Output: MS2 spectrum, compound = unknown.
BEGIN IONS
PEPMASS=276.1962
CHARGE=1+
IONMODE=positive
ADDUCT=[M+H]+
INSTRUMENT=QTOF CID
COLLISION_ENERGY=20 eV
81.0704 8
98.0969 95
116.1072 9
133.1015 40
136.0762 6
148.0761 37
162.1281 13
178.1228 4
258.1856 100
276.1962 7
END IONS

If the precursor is [M+H]+, then M = 276.1962 - 1.0073 = 275.1889 Da.
Formula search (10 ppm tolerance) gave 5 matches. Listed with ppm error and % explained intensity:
C17H25NO2 +1.4 ppm, 100%
C14H26FNO3 -2.7 ppm, 36%
C12H26ClN5 +4.5 ppm, 48%
C10H22FN7O +7.0 ppm, 74%
Note: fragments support C17H25NO2 best. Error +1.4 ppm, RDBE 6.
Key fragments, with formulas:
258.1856 C17H24NO+, loss of water (H2O)
178.1228 C11H16NO+, loss of C6H10O
162.1281 C11H16N+, loss of C6H10O2
148.0761 C9H10NO+, loss of C8H16O
136.0762 C8H10NO+, loss of C9H16O
133.1015 C10H13+, loss of C7H13NO2
116.1072 C6H14NO+, loss of C11H12O
98.0969 C6H12N+, loss of C11H14O2
81.0704 C6H9+, loss of C11H17NO2
Fragment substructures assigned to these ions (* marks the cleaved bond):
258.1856 *C1CCCC1CNC(=O)Cc1cccc(C(C)C)c1
178.1228 *NC(=O)Cc1cccc(C(C)C)c1
148.0761 *CNC(=O)Cc1cccc(*)c1
133.1015 *Cc1cccc(C(C)C)c1
The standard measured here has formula C17H25NO2 and structure CC(C)c1cccc(CC(=O)NCC2CCCC2O)c1.
